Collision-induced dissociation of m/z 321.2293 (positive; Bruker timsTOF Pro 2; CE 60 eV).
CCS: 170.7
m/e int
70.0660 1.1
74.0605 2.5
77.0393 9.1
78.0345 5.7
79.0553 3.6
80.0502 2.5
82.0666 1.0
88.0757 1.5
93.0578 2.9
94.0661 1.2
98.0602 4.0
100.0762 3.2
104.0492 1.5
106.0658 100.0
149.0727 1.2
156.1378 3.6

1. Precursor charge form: [M+H]+
2. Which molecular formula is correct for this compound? C17H28N4O2
3. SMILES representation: CC(C)CN1CCOC(CNC(=O)NCCc2ccncc2)C1
4. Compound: 3-{[4-(2-methylpropyl)morpholin-2-yl]methyl}-1-[2-(pyridin-4-yl)ethyl]urea
